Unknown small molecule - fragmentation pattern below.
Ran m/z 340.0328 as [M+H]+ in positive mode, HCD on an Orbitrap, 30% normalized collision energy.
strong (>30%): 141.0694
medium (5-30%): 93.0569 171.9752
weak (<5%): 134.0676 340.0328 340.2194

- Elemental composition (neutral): C18H14BrNO
- 2D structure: O=C(Cc1ccc2ccccc2c1)Nc1cccc(Br)c1
